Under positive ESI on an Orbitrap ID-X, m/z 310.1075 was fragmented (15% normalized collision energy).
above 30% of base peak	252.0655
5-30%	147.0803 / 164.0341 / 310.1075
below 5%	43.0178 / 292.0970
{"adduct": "[M+H]+", "formula": "C18H15NO4", "fragments": "292.0970 C18H14NO3+, 252.0655 C15H10NO3+, 164.0341 C8H6NO3+, 147.0803 C10H11O+, 43.0178 C2H3O+", "neutral_losses": "H2O (water) to 292.0970", "groups": "ketone; benzene ring; pyridine", "smiles": "CC(=O)CC(c1ccccc1)c1c(O)c2ncccc2oc1=O"}
